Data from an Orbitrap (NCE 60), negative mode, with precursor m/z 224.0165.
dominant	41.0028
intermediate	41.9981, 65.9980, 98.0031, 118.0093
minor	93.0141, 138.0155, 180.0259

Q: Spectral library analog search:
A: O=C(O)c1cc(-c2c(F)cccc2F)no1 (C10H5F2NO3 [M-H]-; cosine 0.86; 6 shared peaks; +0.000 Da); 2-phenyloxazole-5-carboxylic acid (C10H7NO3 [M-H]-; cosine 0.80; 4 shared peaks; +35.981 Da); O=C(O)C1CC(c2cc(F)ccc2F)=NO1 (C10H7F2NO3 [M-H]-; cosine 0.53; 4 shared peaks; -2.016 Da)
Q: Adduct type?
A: [M-H]-
Q: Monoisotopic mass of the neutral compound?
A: 225.0237
Q: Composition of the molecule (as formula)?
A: C10H5F2NO3
Q: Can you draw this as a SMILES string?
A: O=C(O)c1cc(-c2cc(F)ccc2F)no1
